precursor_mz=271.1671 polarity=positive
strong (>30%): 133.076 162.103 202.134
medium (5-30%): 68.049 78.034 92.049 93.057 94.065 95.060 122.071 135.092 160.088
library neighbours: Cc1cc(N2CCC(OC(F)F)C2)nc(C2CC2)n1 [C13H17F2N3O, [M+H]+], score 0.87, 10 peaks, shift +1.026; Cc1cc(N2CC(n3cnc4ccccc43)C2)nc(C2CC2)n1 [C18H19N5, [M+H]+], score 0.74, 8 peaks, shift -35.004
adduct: [M+H]+
neutral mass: 270.1593
candidate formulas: C14H18N6 (+2.0 ppm), C8H20F2N6O2 (-6.5 ppm), C11H24F2N2OS (+7.7 ppm); 12 CHNOPSFCl formulas within 10 ppm
formula: C14H18N6
fragments: 202.134 C12H16N3+; 162.103 C9H12N3+; 133.076 C8H9N2+
rdbe: 9
smiles: Cc1cc(N2CCC(c3nnc[nH]3)C2)nc(C2CC2)n1
instrument: Bruker timsTOF Pro 2
collision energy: 60 eV
ccs: 166.1
